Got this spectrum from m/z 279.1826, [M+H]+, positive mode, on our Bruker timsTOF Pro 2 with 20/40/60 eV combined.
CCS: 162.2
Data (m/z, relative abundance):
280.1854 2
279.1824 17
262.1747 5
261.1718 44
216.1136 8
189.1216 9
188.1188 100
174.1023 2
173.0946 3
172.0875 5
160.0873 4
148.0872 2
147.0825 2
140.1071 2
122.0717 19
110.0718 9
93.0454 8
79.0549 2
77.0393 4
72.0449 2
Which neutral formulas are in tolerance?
C11H23FN4O3 (-0.3 ppm), C13H27ClN2O2 (-2.8 ppm), C14H22N4O2 (+3.8 ppm), C9H20F2N8 (-9.3 ppm); 9 CHNOPSFCl formulas within 10 ppm
Formula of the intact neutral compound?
C14H22N4O2
Name:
2-[3-hydroxy-1-(5-methylpyrimidin-2-yl)piperidin-3-yl]-N,N-dimethylacetamide
SMILES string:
Cc1cnc(N2CCCC(O)(CC(=O)N(C)C)C2)nc1
